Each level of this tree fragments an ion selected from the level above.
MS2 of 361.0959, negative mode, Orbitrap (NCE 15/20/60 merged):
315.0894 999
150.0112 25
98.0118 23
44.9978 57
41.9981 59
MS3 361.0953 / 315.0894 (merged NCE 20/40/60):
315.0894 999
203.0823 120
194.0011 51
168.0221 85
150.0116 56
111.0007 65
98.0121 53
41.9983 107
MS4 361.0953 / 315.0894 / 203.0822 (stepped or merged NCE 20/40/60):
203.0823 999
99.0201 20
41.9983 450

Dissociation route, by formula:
C18H18ClN2O4-, minus CH2O2 gives C17H16ClN2O2-, minus C6H5Cl gives C11H11N2O2-
{"adduct": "[M+HCOO]-", "formula": "C17H17ClN2O2", "smiles": "CC(NC(=O)CNC(=O)c1cccc(Cl)c1)c1ccccc1"}
